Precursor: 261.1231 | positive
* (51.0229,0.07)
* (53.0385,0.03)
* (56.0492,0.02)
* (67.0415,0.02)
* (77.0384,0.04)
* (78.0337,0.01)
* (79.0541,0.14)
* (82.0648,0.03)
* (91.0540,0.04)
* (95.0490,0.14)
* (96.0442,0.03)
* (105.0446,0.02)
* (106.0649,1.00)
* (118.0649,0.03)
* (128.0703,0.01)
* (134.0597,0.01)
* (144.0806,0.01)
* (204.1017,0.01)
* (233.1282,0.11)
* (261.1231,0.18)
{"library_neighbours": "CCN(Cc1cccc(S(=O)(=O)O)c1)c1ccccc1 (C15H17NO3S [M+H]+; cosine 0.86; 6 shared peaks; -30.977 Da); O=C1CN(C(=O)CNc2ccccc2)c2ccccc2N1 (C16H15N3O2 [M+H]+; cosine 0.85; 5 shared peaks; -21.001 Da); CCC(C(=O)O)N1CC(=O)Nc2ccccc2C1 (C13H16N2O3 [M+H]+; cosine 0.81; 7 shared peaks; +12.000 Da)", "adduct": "[M+H]+", "neutral_mass": "260.1161", "candidate_formulas": "C14H16N2O3 (-1.0 ppm), C10H20F3O2P (+2.0 ppm), C9H17ClN6O (+2.3 ppm); 11 CHNOPSFCl formulas within 5 ppm", "formula": "C14H16N2O3", "neutral_losses": "CO (carbon monoxide) to 233.1282", "groups": "lactone, lactam, tertiary amine, benzene ring", "smiles": "c12ccccc1CN(CC1CCC(=O)O1)CC(=O)N2", "instrument": "Orbitrap ID-X, MSn scans merged into one pseudo-MS2", "collision_energy": "stepped or merged NCE 15/20/40/60"}
